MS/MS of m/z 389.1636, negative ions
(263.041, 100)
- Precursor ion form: [M+Cl]-
- Calculate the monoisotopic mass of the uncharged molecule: 354.1943
- Formula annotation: C21H26N2O3
- MS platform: Orbitrap ID-X
- Which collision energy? NCE 20
